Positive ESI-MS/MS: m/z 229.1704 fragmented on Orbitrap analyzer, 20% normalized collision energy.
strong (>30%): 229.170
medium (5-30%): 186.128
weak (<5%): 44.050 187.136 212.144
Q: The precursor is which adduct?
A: [M+H]+
Q: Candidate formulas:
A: C15H20N2 (+2.1 ppm), C12H21FN2O (-2.9 ppm), C5H18F2N8 (+3.8 ppm)
Q: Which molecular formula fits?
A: C15H20N2
Q: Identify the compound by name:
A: Vabicaserin
Q: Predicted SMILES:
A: c1cc2c3c(c1)C1CCCC1CN3CCNC2
